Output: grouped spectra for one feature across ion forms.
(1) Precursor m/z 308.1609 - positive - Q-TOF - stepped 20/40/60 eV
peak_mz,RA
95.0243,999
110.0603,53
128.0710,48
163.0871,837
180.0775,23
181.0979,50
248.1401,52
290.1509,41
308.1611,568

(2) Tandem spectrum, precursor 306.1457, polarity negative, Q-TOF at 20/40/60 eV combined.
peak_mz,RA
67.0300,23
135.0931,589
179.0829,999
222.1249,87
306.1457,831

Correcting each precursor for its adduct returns 307.1536 from 308.1609 as [M+H]+, 307.1530 from 306.1457 as [M-H]-.
FORMULA: C15H21N3O4
FRAGMENTS: from the [M+H]+ precursor, 248.1401 C13H18N3O2+; 163.0871 C9H11N2O+; 128.0710 C6H10NO2+; 110.0603 C6H8NO+; 95.0243 C4H3N2O+
SMILES: O=C(O)CC1CN(C(=O)c2ccn(C3CCCC3)n2)CCO1
